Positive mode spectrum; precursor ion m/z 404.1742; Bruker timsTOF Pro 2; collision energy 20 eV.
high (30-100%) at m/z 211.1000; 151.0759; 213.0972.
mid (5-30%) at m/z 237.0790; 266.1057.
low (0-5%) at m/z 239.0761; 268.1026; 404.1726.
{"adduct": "[M+H]+", "candidate_formulas": "C21H26ClN3O3 (+1.6 ppm), C16H26FN5O4S (-5.0 ppm), C17H32Cl2FNO4 (-5.8 ppm), C18H30ClN3O3S (-6.7 ppm), C26H26ClNO (-8.4 ppm); 112 CHNOPSFCl formulas within 10 ppm", "formula": "C21H26ClN3O3", "precursor_ion": "C21H27ClN3O3+", "fragments": "266.1057 C13H17ClN3O+, 237.0790 C12H14ClN2O+, 211.1000 C11H16ClN2+, 151.0759 C9H11O2+", "smiles": "COc1ccc(CNC(=O)N2CCN(c3cc(Cl)ccc3C)CC2)cc1OC"}
